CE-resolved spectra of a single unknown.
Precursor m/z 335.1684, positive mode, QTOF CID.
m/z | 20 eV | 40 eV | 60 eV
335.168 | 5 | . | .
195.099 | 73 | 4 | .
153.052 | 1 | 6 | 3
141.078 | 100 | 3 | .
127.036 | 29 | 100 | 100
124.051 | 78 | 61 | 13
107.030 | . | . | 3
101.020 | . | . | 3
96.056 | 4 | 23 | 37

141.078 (C5H9N4O+) rules the low-energy spectrum, and 127.036 (C7H5F2+) rules the high-energy one.
The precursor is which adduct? [M+H]+. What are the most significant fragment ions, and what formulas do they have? 195.099 C12H13F2+, 141.078 C5H9N4O+, 127.036 C7H5F2+, 124.051 C5H6N3O+, 96.056 C4H6N3+. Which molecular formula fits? C17H20F2N4O. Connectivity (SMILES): O=C(CCc1nnc[nH]1)NC1(c2ccc(F)cc2F)CCCCC1.
